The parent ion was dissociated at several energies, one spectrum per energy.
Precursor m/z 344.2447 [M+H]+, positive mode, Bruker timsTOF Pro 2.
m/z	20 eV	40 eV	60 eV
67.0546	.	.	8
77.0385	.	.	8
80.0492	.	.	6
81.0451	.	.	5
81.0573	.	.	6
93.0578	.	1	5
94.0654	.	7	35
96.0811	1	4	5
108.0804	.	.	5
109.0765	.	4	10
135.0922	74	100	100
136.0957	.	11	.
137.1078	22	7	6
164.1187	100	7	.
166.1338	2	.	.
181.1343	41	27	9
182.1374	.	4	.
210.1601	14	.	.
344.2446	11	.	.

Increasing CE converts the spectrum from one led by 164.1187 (C9H14N3+) to one led by 135.0922 (C8H11N2+).
{"formula": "C19H29N5O", "smiles": "CCn1cc(C2OCCCC2CNC(C)c2cnc(C)nc2C)cn1"}
